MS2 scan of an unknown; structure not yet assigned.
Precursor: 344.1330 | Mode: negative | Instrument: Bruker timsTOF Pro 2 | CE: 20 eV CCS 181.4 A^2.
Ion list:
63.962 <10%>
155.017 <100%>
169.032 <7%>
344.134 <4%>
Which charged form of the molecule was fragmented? [M-H]-
State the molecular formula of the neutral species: C19H23NO3S
Annotated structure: O=S(=O)(CCNC(=O)C(C)(C)c1ccccc1)Cc1ccccc1
